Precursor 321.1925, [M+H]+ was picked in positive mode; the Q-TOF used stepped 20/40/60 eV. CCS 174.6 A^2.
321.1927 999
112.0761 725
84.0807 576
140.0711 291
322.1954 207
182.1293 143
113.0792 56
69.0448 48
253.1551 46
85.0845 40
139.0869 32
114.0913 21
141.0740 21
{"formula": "C16H24N4O3", "groups": "amide, lactam, alcohol, imidazole", "smiles": "O=C(CN1CCCCC1=O)NC1CC(Cn2ccnc2)CC1O"}
